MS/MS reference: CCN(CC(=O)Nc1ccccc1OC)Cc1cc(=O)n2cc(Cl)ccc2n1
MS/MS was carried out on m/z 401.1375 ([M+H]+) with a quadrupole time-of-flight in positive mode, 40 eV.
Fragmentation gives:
(94.066 23) C6H8N+,(96.045 4) C5H6NO+,(110.061 5) C6H8NO+,(122.061 85) C7H8NO+,(129.022 11),(153.022 5) C7H6ClN2+,(165.022 11) C8H6ClN2+,(191.038 6),(193.017 34) C9H6ClN2O+,(207.032 14) C10H8ClN2O+,(208.064 11) C10H11ClN3+,(219.033 5) C11H8ClN2O+,(222.080 21) C11H13ClN3+,(250.075 100) C12H13ClN3O+
